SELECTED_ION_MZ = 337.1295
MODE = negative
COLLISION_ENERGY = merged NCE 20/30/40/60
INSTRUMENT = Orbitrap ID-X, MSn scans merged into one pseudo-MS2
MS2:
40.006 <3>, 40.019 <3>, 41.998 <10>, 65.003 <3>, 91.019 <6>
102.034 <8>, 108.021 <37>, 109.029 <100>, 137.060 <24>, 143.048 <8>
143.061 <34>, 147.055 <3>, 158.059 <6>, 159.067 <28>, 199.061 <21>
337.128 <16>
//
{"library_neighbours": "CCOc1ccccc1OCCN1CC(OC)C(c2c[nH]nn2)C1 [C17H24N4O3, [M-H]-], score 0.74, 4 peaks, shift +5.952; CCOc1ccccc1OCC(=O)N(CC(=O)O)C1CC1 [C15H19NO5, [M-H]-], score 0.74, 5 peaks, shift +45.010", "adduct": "[M-H]-", "candidate_formulas": "C18H18N4O3 (-3.3 ppm), C16H17F3N4O (+3.9 ppm), C18H23FO3S (+4.7 ppm); 29 CHNOPSFCl formulas within 5 ppm", "formula": "C18H18N4O3", "fragments": "199.061 C10H7N4O-, 159.067 C8H7N4-, 143.061 C9H7N2-, 143.048 C8H5N3-, 137.060 C8H9O2-, 109.029 C6H5O2-, 102.034 C7H4N-, 41.998 CNO-", "smiles": "C1(=NNC(=O)COc2ccccc2OCC)N=C(N)c2ccccc21"}
